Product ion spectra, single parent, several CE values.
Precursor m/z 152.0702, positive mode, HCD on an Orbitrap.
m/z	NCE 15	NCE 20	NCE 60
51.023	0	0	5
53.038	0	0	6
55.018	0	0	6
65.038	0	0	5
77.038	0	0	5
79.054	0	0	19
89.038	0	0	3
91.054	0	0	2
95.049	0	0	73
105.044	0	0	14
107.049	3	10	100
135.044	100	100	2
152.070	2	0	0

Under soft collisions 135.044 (C8H7O2+) leads; under hard collisions 107.049 (C7H7O+) leads.
{"adduct": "[M+H]+", "formula": "C8H9NO2", "smiles": "NCc1ccc(C(=O)O)cc1", "name": "4-(Aminomethyl)benzoic acid"}
